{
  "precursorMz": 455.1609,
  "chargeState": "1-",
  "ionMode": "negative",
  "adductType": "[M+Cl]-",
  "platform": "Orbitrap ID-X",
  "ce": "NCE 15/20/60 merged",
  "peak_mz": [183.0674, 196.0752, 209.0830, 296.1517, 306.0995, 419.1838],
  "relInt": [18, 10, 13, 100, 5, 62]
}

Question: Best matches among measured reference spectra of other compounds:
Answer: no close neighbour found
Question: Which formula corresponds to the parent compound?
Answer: C22H24N6O3
Question: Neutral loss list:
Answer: ClH (hydrogen chloride) to 419.1838
Question: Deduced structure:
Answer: Nc1c(C(=O)NCc2ccco2)c2nc3ccccc3nc2n1CCN1CCOCC1
